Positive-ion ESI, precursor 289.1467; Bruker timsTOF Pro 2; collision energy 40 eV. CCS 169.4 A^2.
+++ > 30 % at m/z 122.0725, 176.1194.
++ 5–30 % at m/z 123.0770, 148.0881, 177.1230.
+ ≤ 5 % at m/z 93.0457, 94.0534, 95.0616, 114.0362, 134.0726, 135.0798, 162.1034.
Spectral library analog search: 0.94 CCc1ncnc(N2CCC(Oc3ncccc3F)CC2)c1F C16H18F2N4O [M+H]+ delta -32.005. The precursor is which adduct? [M+H]+. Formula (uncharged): C15H17FN4O. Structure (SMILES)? c1(N2CCC(Oc3ncccc3F)CC2)cc(C)ncn1.
